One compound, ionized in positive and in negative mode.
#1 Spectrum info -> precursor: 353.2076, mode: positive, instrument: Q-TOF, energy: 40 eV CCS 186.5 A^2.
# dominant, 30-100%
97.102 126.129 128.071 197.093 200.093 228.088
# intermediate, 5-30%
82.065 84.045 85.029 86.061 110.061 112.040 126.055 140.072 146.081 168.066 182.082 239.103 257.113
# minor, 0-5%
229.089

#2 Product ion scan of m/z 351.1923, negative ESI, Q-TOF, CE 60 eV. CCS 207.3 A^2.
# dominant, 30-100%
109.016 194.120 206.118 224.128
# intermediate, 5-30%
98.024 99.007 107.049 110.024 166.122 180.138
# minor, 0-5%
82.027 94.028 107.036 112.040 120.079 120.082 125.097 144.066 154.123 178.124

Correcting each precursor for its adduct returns 352.2003 from 353.2076 as [M+H]+, 352.1996 from 351.1923 as [M-H]-.
What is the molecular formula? C18H28N2O5. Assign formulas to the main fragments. from the [M+H]+ precursor, 228.088 C10H14NO5+; 200.093 C9H14NO4+; 197.093 C9H13N2O3+; 128.071 C6H10NO2+; 126.129 C8H16N+. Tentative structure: C1CN(C(=O)C2CC(=O)N(C3CCC(C)CC3)C2)CC(CC(=O)O)O1. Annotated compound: 2-{4-[1-(4-methylcyclohexyl)-5-oxopyrrolidine-3-carbonyl]morpholin-2-yl}acetic acid.
